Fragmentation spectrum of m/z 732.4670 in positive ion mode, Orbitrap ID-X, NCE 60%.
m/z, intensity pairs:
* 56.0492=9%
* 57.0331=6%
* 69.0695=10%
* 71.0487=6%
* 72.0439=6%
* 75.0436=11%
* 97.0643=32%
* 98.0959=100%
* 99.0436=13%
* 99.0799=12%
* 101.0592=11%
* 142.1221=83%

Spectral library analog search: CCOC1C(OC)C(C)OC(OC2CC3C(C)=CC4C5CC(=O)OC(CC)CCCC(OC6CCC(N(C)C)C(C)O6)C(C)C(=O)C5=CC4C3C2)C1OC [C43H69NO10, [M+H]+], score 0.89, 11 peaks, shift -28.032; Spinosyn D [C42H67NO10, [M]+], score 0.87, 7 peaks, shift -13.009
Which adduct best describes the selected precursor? [M+H]+
Write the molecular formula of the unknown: C41H65NO10
Loss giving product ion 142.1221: C33H50O9
Any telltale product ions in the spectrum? 69.0695 = prenyl cation
Identified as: Spinosyn A
Structure, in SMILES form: CCC1CCCC(OC2CCC(N(C)C)C(C)O2)C(C)C(=O)C2=CC3C(C=CC4CC(OC5OC(C)C(OC)C(OC)C5OC)CC43)C2CC(=O)O1
